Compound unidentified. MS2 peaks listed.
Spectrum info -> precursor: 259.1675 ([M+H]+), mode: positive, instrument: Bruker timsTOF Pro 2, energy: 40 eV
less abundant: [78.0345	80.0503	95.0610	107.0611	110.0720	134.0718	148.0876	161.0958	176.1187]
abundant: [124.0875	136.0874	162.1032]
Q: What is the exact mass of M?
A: 258.1593
Q: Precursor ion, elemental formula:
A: C13H19N6+
Q: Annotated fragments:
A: 176.1187 C10H14N3+, 162.1032 C9H12N3+, 148.0876 C8H10N3+, 136.0874 C7H10N3+, 124.0875 C6H10N3+, 110.0720 C5H8N3+, 107.0611 C6H7N2+, 78.0345 C5H4N+
Q: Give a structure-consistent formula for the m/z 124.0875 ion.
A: C6H10N3+
Q: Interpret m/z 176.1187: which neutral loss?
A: C3H5N3
Q: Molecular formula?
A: C13H18N6
Q: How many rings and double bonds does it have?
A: 8
Q: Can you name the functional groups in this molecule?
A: pyrimidine
Q: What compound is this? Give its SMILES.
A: Cc1nc(NC2CCc3nnc(C)n3C2)ncc1C
